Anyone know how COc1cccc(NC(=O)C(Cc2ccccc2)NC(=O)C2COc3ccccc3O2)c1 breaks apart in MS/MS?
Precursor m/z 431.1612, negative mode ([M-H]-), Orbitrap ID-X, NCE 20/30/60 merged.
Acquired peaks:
strong (>30%): 269.127 109.029 192.065 122.060 252.101 108.045 178.050
medium (5-30%): 431.159 177.066 107.037 41.998 147.031 118.029 134.024 238.085 135.044 108.021 150.055 267.112 236.070
